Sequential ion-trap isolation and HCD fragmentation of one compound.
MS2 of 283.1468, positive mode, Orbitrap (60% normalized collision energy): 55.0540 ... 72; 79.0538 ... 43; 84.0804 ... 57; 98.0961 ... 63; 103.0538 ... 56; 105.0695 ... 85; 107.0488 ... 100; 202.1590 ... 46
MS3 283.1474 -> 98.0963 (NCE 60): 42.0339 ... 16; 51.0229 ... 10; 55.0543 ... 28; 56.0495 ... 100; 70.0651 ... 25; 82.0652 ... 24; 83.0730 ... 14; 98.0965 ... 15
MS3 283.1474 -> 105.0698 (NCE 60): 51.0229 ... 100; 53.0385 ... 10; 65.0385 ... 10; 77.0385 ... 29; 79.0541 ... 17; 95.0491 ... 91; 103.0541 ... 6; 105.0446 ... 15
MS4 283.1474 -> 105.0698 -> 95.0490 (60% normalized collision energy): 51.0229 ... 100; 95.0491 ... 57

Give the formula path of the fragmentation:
C14H23N2O2S+ -(C8H11NO2S)-> C6H12N+
C14H23N2O2S+ -(C6H14N2O2S)-> C8H9+
ADDUCT: [M+H]+
FORMULA: C14H22N2O2S
SMILES: CC1CCCCN1S(=O)(=O)c1ccc(CCN)cc1
